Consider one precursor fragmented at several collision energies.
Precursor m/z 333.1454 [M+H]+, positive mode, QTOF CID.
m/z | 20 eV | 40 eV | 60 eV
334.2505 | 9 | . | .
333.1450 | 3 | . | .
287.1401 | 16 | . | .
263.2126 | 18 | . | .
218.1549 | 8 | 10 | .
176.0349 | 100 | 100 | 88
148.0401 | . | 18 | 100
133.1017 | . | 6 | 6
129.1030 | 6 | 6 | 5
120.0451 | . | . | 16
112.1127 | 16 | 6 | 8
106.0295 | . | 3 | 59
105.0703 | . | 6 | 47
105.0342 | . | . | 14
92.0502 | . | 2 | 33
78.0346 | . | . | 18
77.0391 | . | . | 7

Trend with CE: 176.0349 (C9H6NO3+) dominant early, 148.0401 (C8H6NO2+) dominant late.
Q: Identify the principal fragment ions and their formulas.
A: 287.1401 C16H19N2O3+; 218.1549 C14H20NO+; 176.0349 C9H6NO3+; 148.0401 C8H6NO2+; 120.0451 C7H6NO+; 112.1127 C7H14N+; 106.0295 C6H4NO+; 105.0703 C8H9+
Q: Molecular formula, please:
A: C17H20N2O5
Q: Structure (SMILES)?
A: CC1CCC(NC(=O)c2ccc3c(c2)NC(=O)CO3)(C(=O)O)CC1
Q: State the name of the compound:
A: 4-methyl-1-(3-oxo-3,4-dihydro-2H-1,4-benzoxazine-6-amido)cyclohexane-1-carboxylic acid
